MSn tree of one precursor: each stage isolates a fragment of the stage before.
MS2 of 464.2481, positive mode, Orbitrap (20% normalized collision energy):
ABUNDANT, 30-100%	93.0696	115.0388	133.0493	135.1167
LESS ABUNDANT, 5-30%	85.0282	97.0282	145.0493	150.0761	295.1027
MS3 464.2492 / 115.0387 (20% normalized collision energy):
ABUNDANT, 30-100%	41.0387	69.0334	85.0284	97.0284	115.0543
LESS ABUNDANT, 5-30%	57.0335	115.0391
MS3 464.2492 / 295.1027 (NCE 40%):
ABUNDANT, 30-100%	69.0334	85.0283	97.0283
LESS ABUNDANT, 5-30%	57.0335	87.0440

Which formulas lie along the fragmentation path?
C21H38NO10+, minus C16H31NO7 gives C5H7O3+
C21H38NO10+, minus C10H19NO gives C11H19O9+
{"adduct": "[M+NH4]+", "formula": "C21H34O10", "smiles": "C1(OCC2OC(OCC3=CCC4CC3C4(C)C)C(O)C(O)C2O)OCC(O)(CO)C1O"}
